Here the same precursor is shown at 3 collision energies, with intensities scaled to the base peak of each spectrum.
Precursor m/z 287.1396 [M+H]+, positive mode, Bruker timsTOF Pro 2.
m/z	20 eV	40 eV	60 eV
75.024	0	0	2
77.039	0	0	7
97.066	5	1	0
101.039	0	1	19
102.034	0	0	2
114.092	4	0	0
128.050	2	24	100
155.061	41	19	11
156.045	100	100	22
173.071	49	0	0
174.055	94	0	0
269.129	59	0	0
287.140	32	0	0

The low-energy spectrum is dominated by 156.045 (C10H6NO+), the high-energy spectrum by 128.050 (C9H6N+).
fragments: 269.129 C16H17N2O2+; 173.071 C10H9N2O+; 156.045 C10H6NO+; 155.061 C10H7N2+; 128.050 C9H6N+
formula: C16H18N2O3
smiles: O=C(NC1(CO)CCOCC1)c1cccc2cccnc12
